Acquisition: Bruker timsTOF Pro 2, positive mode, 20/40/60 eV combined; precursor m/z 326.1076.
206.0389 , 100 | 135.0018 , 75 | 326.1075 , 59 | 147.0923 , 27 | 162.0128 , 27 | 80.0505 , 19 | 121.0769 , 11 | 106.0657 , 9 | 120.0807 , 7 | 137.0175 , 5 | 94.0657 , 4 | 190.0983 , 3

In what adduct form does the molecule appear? [M+H]+. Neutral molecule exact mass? 325.0997. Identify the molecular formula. C16H15N5OS. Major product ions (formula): 206.0389 C9H8N3OS+; 147.0923 C9H11N2+; 135.0018 C6H3N2S+. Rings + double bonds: 12. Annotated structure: O=C(c1ncnc2ccsc12)N1CCNC(c2ccncc2)C1. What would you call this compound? 3-(pyridin-4-yl)-1-{thieno[3,2-d]pyrimidine-4-carbonyl}piperazine.
